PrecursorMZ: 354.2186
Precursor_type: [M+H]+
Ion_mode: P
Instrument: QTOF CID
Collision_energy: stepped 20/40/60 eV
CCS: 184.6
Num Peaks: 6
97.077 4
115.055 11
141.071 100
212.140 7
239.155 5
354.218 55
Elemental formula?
C21H27N3O2
Write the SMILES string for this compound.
O=C(CN1CCN(Cc2cccc3ccccc23)CC1)N1CCOCC1
Compound:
1-(morpholin-4-yl)-2-{4-[(naphthalen-1-yl)methyl]piperazin-1-yl}ethan-1-one
